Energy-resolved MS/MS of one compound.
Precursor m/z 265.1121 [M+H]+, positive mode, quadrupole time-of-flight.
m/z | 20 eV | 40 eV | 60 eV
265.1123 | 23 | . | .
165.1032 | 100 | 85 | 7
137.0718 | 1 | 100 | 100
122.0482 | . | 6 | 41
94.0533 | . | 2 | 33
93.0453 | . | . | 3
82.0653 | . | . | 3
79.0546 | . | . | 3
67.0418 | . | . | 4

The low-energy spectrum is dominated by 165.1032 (C9H13N2O+), the high-energy spectrum by 137.0718 (C7H9N2O+).
fragments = 165.1032 C9H13N2O+, 137.0718 C7H9N2O+, 122.0482 C6H6N2O+, 94.0533 C5H6N2+
formula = C12H16N4OS
smiles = CCn1nc(C(C)C)cc1C(=O)Nc1nccs1
